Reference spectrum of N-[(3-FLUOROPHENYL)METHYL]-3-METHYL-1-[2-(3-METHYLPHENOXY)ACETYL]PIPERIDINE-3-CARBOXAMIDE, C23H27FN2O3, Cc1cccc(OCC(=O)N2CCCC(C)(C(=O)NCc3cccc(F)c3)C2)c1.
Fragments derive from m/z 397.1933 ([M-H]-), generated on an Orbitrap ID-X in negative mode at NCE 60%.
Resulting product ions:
95.0294 6
107.0493 100
180.0815 41
249.1388 23
